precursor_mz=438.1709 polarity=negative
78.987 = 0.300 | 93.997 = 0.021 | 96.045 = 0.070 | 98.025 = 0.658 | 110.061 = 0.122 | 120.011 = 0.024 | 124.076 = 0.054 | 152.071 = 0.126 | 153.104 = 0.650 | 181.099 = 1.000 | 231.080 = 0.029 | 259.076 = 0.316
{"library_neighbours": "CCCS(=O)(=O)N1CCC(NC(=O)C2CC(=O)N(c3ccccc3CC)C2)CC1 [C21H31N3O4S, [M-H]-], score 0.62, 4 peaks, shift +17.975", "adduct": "[M+HCOO]-", "candidate_formulas": "C19H27N3O4S (+1.2 ppm), C16H25F2N3O6 (+4.0 ppm), C24H27NO2S (-9.0 ppm); 92 CHNOPSFCl formulas within 10 ppm", "formula": "C19H27N3O4S", "fragments": "181.099 C9H13N2O2-; 153.104 C8H13N2O-; 152.071 C8H10NO2-; 124.076 C7H10NO-; 110.061 C6H8NO-; 98.025 C4H4NO2-; 96.045 C5H6NO-; 78.987 CH3O2S-", "groups": "amide, lactam, sulfonamide, benzene ring, piperidine", "smiles": "Cc1cccc(N2CC(C(=O)NC3CCN(S(C)(=O)=O)CC3)CC2=O)c1C", "instrument": "Bruker timsTOF Pro 2", "collision_energy": "60 eV", "ccs": "208.3"}
